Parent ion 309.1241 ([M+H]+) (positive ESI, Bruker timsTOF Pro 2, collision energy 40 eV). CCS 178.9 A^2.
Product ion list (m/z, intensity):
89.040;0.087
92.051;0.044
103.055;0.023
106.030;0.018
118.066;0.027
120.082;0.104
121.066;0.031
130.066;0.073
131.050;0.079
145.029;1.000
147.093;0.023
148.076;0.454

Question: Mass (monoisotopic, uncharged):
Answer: 308.1161
Question: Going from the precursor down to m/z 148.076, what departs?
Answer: C9H7NO2
Question: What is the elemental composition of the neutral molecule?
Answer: C18H16N2O3
Question: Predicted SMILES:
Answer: O1CCC(NC(=O)c2cc3ccccc3o2)C1c1cccnc1
